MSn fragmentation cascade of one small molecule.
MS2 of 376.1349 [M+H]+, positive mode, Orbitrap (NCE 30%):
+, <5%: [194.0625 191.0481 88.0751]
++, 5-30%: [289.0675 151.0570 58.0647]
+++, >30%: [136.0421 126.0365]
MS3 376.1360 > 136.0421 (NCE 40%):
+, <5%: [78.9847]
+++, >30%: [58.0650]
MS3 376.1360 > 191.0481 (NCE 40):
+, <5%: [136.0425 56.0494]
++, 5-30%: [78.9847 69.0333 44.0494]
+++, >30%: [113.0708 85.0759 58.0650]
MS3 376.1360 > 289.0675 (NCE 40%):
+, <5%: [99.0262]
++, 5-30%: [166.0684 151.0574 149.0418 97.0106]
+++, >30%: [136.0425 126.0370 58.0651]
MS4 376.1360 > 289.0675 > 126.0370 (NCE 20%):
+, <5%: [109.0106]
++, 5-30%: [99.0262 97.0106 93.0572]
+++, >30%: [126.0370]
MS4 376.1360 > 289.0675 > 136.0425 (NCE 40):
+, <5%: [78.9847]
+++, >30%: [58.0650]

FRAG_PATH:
C15H26N3O4S2+ -(C11H16N2O2S)-> C4H10NO2S+
C15H26N3O4S2+ -(C9H15NOS)-> C6H11N2O3S+
C15H26N3O4S2+ -(C4H9NO)-> C11H17N2O3S2+ -(C5H9NO3S)-> C6H8NS+
C15H26N3O4S2+ -(C4H9NO)-> C11H17N2O3S2+ -(C7H7NOS)-> C4H10NO2S+
formula: C15H25N3O4S2
smiles: CC(C)(NS(C)(=O)=O)C(=O)NCC(c1cccs1)N1CCOCC1
